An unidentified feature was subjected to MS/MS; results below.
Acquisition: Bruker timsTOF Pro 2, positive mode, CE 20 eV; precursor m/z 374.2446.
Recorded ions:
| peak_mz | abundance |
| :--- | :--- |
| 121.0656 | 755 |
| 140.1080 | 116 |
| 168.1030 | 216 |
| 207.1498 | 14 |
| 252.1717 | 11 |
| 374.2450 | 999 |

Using [M+H]+, the arithmetic 374.2446 - 1.0073 gives 373.2373 Da for M.
Of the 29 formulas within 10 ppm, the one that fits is C21H31N3O3 (+2.1 ppm, RDBE 8).
Explained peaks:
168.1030 C9H14NO2+, loss of C12H18N2O
140.1080 C8H14NO+, loss of C13H18N2O2
121.0656 C8H9O+, loss of C13H23N3O2; methoxybenzyl
Annotated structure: 1-(2-{4-[(4-methoxyphenyl)methyl]piperazine-1-carbonyl}pyrrolidin-1-yl)-2-methylpropan-1-one (C21H31N3O3), C1CCC(C(=O)N2CCN(Cc3ccc(OC)cc3)CC2)N1C(=O)C(C)C
